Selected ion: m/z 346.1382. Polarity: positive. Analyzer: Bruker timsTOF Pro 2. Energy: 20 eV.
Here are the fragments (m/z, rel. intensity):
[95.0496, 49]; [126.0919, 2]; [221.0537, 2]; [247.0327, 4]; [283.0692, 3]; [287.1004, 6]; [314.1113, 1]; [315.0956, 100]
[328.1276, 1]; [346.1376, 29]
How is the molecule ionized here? [M+H]+. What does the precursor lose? CH5N (methylamine) to 315.0956. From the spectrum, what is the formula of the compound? C15H18F3N3O3. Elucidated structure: CNC(=O)C1CCCC1Nc1nc(C(F)(F)F)ccc1C(=O)OC. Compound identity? methyl 2-{[2-(methylcarbamoyl)cyclopentyl]amino}-6-(trifluoromethyl)pyridine-3-carboxylate.
